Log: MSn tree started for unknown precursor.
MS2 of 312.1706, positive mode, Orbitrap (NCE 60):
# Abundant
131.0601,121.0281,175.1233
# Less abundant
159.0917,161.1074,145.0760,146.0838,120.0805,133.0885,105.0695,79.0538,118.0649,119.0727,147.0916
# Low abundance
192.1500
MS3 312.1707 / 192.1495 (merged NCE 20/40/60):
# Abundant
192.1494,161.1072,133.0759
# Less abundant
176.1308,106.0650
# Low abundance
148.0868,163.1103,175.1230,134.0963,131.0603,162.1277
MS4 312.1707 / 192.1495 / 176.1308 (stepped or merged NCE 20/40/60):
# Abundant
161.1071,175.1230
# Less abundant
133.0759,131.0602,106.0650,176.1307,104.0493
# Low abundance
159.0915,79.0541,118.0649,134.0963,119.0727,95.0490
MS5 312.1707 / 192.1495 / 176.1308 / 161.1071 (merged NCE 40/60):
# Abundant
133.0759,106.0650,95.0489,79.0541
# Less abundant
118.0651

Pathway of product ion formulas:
C18H22N3O2+, minus C7H4O2 gives C11H18N3+, minus H2N gives C11H16N2+, minus CH3 gives C10H13N2+
1. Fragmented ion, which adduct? [M+H]+
2. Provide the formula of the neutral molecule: C18H21N3O2
3. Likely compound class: Benzenoids > Benzene and substituted derivatives > Benzoic acids and derivatives
4. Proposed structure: CCN(CC)c1ccc(C=NNC(=O)c2ccc(O)cc2)cc1
